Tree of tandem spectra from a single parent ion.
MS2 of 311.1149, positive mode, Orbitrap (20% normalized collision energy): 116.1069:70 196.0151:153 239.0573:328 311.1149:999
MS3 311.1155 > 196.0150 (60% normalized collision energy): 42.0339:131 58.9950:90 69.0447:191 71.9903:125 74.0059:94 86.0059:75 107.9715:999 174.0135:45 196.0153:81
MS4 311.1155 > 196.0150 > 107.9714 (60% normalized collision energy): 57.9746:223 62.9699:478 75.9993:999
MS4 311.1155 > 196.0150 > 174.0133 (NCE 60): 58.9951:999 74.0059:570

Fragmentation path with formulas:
C11H18F3N4OS+ -(C6H13NO)-> C5H5F3N3S+
1. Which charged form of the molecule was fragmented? [M+H]+
2. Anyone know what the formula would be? C11H17F3N4OS
3. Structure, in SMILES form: C(CNc1nc(C(F)(F)F)ns1)N1CCOC(C)(C)C1
